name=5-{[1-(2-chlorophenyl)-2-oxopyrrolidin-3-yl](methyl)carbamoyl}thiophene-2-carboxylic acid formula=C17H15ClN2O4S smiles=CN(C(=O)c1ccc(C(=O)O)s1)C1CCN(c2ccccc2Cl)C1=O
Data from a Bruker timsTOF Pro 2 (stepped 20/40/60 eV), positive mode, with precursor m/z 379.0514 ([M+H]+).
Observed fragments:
below 5% at m/z 82.996 [C4H3S+], 166.042 [C9H9ClN+], 225.079 [C11H14ClN2O+].
5-30% at m/z 110.991 [C5H3OS+], 223.064 [C11H12ClN2O+].
above 30% of base peak at m/z 140.027 [C7H7ClN+], 154.980 [C6H3O3S+], 379.052 [C17H16ClN2O4S+].
Collision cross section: 184.0
